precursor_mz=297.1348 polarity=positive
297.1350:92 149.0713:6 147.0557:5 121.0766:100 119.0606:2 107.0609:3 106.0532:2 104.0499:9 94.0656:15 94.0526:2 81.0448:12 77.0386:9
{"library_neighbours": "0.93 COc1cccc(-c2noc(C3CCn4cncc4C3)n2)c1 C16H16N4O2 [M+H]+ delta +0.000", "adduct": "[M+H]+", "formula": "C16H16N4O2", "precursor_ion": "C16H17N4O2+", "diagnostic_ions": "77.0386 = phenyl", "smiles": "c1(-c2noc(C3CCn4cncc4C3)n2)ccc(OC)cc1", "instrument": "Bruker timsTOF Pro 2", "collision_energy": "20/40/60 eV combined", "ccs": "176.6"}
